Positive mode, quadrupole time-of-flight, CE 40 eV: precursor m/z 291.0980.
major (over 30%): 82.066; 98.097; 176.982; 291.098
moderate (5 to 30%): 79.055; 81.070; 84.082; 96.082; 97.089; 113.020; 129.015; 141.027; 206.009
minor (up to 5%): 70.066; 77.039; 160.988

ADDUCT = [M+H]+
FORMULA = C12H16F2N2O2S
SMILES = O=S(=O)(NCC1CCCNC1)c1c(F)cccc1F
NAME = 2,6-difluoro-N-[(piperidin-3-yl)methyl]benzene-1-sulfonamide
